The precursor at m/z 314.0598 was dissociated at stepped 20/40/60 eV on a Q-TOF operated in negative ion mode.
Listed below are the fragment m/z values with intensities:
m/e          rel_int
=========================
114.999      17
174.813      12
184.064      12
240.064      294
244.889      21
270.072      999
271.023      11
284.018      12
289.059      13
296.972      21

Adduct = [M-H]-
Formula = C14H15ClFNO4
Smiles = O=C(CC1CCCO1)NC(C(=O)O)c1ccc(Cl)c(F)c1
